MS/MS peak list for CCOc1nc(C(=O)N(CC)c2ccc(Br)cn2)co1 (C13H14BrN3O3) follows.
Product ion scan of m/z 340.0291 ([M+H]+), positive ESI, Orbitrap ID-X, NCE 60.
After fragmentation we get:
mz,intensity,formula
239.9770,100,C8H7BrN3O+
265.9563,37,C9H5BrN3O2+
161.0584,25,
184.9711,23,C6H6BrN2+
112.0029,19,C4H2NO3+
133.0635,19,
111.0188,15,
173.9551,8,
172.9711,8,C5H6BrN2+
134.0475,7,
106.0525,7,
